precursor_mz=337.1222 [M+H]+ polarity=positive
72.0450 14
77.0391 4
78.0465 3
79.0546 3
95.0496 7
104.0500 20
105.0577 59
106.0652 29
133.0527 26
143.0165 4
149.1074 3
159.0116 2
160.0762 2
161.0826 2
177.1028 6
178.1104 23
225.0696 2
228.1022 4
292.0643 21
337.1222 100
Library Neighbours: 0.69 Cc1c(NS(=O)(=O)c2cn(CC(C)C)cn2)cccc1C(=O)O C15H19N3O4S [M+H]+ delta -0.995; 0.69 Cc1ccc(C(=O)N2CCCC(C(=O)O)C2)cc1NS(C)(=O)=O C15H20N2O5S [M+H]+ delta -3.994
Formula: C16H20N2O4S
Fragments: 292.0643 C14H14NO4S+, 178.1104 C10H14N2O+, 133.0527 C8H7NO+, 106.0652 C7H8N+, 105.0577 C7H7N+
Diagnostic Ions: 77.0391 = phenyl
Groups: amide, aniline nitrogen, sulfonamide, benzene ring, furan
Smiles: Cc1cc(S(=O)(=O)Nc2cc(C(=O)N(C)C)ccc2C)c(C)o1
Instrument: Bruker timsTOF Pro 2
Collision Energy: 20/40/60 eV combined
Ccs: 180.6
